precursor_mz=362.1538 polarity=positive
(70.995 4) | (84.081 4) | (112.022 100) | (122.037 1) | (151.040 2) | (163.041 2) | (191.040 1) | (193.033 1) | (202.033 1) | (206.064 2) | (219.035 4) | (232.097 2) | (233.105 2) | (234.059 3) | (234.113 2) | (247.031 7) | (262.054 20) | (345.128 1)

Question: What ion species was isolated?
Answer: [M+H]+
Question: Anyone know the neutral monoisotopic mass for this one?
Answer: 361.1460
Question: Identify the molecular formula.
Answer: C18H23N3O3S
Question: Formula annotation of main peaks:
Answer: 262.054 C13H12NO3S+, 219.035 C11H9NO2S+, 112.022 C5H6NS+
Question: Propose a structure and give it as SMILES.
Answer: COc1cc(C(=O)N2CCCC2CN)ccc1OCc1csc(C)n1
Question: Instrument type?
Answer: Bruker timsTOF Pro 2
Question: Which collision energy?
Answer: 40 eV
Question: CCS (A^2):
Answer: 199.7
